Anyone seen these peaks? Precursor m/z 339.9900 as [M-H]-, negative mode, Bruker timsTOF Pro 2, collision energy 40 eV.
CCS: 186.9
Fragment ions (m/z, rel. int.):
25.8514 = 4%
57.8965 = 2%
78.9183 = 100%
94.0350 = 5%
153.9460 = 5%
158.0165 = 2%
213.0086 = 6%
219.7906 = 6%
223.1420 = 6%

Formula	C13H10BrF2N3O
Groups	amide; benzene ring; aryl bromide
Smiles	c12nccnc1cc(C(=O)NC1CC(F)(F)C1)cc2Br
Name	8-bromo-N-(3,3-difluorocyclobutyl)quinoxaline-6-carboxamide
